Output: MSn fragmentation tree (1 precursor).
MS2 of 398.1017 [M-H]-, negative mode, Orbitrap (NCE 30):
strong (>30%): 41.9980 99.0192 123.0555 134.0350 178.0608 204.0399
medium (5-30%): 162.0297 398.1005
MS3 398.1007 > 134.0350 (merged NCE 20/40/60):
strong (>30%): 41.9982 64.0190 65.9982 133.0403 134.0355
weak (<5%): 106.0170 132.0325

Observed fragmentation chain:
C19H17ClN5O3- -(C13H13ClN2O2)-> C6H4N3O-
- Neutral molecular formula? C19H18ClN5O3
- So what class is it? Organoheterocyclic compounds > Indoles and derivatives > Indoles
- Any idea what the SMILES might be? Cc1nn(CC(=O)NCCc2c[nH]c3ccc(Cl)cc23)c(=O)c2noc(C)c12
- Name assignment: N-[2-(5-CHLORO-1H-INDOL-3-YL)ETHYL]-2-{3,4-DIMETHYL-7-OXO-6H,7H-[1,2]OXAZOLO[3,4-D]PYRIDAZIN-6-YL}ACETAMIDE
